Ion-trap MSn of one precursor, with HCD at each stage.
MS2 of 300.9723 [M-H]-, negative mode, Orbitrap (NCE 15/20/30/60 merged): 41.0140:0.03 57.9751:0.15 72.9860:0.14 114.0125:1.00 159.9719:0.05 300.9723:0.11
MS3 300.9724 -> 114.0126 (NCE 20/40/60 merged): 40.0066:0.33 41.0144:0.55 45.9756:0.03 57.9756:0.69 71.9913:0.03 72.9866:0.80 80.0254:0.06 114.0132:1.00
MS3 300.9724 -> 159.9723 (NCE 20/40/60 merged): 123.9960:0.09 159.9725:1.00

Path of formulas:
C10H7Cl2N4OS- -(C7H3Cl2NO)-> C3H4N3S-
C10H7Cl2N4OS- -(C4H3N3OS)-> C6H4Cl2N-
Anyone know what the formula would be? C10H8Cl2N4OS. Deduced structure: Cc1nnc(NC(=O)Nc2ccc(Cl)c(Cl)c2)s1.
